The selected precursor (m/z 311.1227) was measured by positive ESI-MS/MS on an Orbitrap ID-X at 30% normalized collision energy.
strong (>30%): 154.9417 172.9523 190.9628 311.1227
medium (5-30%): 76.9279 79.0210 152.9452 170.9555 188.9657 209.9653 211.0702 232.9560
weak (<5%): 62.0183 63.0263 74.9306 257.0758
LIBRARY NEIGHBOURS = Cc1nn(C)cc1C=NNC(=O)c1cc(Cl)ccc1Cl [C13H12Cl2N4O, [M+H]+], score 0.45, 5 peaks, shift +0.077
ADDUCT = [M+Na]+
FORMULA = C13H16N6O2
GROUPS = amide, pyrimidine
SMILES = CC(OCC1CC1)C(=O)Nc1ncnn1-c1ncccn1
